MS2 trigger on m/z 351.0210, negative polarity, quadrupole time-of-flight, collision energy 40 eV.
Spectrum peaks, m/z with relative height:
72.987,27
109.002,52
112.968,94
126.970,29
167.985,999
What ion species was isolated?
[M-H]-
Deduce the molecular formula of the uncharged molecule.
C11H11F3N4O2S2
What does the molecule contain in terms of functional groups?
alcohol; urea; thiophene; trifluoromethyl
Annotated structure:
C(=O)(Nc1nnc(C(F)(F)F)s1)NC(CCO)c1cccs1
